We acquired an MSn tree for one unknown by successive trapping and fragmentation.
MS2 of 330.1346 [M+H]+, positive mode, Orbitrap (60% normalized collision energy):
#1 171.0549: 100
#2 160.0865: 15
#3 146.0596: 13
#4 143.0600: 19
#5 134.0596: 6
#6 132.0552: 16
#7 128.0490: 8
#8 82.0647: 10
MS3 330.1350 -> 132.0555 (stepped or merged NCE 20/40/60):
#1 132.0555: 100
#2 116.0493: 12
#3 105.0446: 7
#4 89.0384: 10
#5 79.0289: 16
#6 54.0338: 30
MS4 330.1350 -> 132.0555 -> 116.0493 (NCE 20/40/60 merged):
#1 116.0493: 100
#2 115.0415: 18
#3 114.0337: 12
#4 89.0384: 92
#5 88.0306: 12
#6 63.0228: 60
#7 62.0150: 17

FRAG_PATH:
C19H16N5O+ -(C12H10N2O)-> C7H6N3+
formula: C19H15N5O
smiles: n12cc(C3CC3)nc1ccc(C(=O)Nc1cccc3ncccc13)n2
name: 2-cyclopropyl-N-(quinolin-5-yl)imidazo[1,2-b]pyridazine-6-carboxamide
